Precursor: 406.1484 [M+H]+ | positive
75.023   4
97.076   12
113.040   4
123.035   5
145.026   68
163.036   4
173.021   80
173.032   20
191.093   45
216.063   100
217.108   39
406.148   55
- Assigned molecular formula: C19H18F3N5O2
- Fragment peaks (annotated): 217.108 C11H13N4O+; 216.063 C10H9F3NO+; 191.093 C9H11N4O+; 173.021 C8H4F3O+; 145.026 C7H4F3+
- Tentative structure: Cc1cc(C)n(-c2ccc(=O)n(CCNC(=O)c3cccc(C(F)(F)F)c3)n2)n1
- Instrument: Orbitrap ID-X, MSn scans merged into one pseudo-MS2
- Collision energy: stepped or merged NCE 20/30/40/60
